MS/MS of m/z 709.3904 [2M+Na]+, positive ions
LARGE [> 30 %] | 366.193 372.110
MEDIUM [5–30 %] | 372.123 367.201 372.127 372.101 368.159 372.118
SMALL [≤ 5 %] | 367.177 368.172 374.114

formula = C18H25N5O2
precursor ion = C36H50N10NaO4+
instrument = Bruker timsTOF Pro 2
collision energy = 20 eV
ccs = 256.5
